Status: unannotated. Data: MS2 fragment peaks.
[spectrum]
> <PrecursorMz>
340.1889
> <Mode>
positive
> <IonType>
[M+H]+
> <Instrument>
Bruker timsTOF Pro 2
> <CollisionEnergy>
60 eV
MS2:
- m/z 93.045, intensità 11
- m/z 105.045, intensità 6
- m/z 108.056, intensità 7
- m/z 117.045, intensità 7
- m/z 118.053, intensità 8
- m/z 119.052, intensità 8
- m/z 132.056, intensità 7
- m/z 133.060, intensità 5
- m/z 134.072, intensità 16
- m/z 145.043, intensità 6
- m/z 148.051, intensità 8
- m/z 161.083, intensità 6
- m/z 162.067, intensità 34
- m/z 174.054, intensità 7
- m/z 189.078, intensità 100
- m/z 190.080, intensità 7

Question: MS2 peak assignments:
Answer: 189.078 C9H9N4O+; 162.067 C8H8N3O+; 134.072 C7H8N3+; 118.053 C7H6N2+; 93.045 C5H5N2+
Question: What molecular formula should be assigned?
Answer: C17H21N7O
Question: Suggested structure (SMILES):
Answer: Cc1nn(C)c(-n2cccn2)c1C(=O)N1CCC(c2ccn[nH]2)CC1
